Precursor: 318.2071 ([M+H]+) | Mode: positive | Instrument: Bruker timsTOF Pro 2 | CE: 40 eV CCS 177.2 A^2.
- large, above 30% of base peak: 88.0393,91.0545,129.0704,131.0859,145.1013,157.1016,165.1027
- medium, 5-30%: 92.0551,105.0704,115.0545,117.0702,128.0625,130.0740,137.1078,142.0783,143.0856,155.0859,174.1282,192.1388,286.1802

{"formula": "C19H27NO3", "smiles": "COC1(CC(=O)N2CCC(c3ccccc3)C(CO)C2)CCC1"}
